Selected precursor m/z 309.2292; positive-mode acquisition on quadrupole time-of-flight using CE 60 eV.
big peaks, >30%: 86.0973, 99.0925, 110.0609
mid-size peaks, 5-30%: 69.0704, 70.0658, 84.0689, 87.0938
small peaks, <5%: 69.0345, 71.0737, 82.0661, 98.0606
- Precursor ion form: [M+H]+
- what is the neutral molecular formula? C16H28N4O2
- Functional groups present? amide, primary amine, tertiary amine, piperazine
- Which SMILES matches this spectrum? Cc1nc(CN2CCN(C(=O)C(N)C(C)(C)C)CC2)oc1C
- Compound: 2-amino-1-{4-[(4,5-dimethyl-1,3-oxazol-2-yl)methyl]piperazin-1-yl}-3,3-dimethylbutan-1-one
